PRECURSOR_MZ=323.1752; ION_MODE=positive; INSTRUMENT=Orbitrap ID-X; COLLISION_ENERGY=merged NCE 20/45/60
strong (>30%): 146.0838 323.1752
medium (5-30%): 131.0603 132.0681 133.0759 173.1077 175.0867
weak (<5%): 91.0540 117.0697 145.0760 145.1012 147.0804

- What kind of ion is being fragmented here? [M+H]+
- What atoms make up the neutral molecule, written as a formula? C20H22N2O2
- To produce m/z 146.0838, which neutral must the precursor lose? C11H13O2
- Substructure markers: 91.0540 = benzyl/tropylium
- How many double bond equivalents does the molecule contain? 11
- In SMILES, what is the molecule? Cc1nc2ccccc2n1CC(O)COc1ccc2c(c1)CCC2
